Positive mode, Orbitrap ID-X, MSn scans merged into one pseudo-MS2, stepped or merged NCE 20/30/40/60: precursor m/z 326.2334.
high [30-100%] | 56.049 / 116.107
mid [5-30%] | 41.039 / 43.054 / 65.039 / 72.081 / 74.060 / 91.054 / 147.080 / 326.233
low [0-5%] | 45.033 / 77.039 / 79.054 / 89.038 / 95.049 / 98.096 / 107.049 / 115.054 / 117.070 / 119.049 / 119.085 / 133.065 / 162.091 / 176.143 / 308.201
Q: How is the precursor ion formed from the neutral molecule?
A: [M+H]+
Q: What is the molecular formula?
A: C18H31NO4
Q: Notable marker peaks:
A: 107.049 = hydroxybenzyl, 91.054 = benzyl/tropylium
Q: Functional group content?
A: alcohol, secondary amine, benzene ring
Q: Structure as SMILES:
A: CC(C)OCCOCc1ccc(OCC(O)CNC(C)C)cc1
Q: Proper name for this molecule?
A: Bisoprolol
